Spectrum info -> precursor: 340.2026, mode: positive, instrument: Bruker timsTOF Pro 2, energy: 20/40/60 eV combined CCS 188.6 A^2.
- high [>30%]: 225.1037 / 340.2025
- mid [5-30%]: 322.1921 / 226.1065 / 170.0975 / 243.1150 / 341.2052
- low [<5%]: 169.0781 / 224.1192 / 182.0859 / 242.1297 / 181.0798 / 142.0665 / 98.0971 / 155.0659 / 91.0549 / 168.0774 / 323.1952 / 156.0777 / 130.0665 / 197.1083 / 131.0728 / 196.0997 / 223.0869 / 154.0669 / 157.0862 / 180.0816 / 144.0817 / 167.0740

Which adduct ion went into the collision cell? [M+H]+. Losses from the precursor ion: H2O (water) to 322.1921. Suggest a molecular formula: C20H25N3O2. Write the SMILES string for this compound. C1CCc2c(C(=O)NC3CCCCC3O)nn(-c3ccccc3C)c21.
